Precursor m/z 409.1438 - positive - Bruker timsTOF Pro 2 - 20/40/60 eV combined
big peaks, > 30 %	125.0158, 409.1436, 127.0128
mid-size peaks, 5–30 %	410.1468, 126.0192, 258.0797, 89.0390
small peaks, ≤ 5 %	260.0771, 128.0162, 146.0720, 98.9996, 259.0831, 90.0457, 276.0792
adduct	[M+H]+
formula	C22H21ClN4O2
smiles	Cc1noc(C)c1CCC(=O)Nc1nc2ccccc2n1Cc1ccc(Cl)cc1
